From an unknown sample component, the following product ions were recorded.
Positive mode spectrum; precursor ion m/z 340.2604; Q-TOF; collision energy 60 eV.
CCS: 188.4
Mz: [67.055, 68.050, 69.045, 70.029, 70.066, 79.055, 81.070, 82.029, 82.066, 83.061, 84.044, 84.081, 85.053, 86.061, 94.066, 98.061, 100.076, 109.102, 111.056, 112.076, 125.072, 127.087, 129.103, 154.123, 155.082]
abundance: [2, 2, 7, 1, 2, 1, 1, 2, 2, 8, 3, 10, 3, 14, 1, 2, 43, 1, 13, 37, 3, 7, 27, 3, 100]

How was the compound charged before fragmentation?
[M+H]+
What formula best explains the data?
C18H33N3O3
Functional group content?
tertiary amine; urea; morpholine; pyrrolidine
Structure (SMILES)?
CC(C)C1CC(NC(=O)N2CC(N3CCOCC3)CC2C)CCO1
Molecule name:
2-methyl-4-(morpholin-4-yl)-N-[2-(propan-2-yl)oxan-4-yl]pyrrolidine-1-carboxamide
